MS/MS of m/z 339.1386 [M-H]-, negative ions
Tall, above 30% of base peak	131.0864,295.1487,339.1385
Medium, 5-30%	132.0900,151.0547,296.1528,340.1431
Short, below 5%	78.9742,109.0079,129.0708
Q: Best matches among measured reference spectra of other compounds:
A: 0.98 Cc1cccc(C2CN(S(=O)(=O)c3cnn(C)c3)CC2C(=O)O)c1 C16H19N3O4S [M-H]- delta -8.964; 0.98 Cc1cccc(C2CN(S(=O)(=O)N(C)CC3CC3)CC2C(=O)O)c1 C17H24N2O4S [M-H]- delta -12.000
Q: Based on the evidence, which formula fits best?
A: C16H24N2O4S
Q: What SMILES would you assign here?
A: O=C(O)C1CN(S(=O)(=O)N(C)C(C)C)CC1c1ccc(C)cc1
Q: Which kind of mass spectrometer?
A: Bruker timsTOF Pro 2
Q: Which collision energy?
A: stepped 20/40/60 eV
Q: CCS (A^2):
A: 182.6
